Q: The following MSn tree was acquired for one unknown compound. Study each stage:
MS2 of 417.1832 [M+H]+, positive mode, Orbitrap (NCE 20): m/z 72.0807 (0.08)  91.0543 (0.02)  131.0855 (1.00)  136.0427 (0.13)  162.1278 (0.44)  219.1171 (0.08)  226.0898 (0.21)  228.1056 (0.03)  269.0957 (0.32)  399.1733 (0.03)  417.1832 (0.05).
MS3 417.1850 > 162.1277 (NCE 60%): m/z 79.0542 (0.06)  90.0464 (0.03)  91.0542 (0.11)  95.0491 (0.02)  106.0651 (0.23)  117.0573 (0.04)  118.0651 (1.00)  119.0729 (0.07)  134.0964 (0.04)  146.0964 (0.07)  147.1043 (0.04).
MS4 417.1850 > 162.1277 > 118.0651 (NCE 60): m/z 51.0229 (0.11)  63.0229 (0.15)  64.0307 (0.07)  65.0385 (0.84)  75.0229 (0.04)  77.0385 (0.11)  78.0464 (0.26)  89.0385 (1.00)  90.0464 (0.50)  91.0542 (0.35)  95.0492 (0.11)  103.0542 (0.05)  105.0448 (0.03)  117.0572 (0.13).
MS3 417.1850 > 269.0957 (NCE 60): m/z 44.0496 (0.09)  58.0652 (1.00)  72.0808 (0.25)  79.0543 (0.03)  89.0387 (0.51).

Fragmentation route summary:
C22H29N2O4S+ -(C11H13NO4S)-> C11H16N+ -(C3H8)-> C8H8N+
C22H29N2O4S+ -(C10H12O)-> C12H17N2O3S+
- What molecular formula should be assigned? C22H28N2O4S
- Any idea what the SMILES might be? CCN(CC)S(=O)(=O)c1ccc(CNC(=O)C2(O)CCc3ccccc3C2)cc1
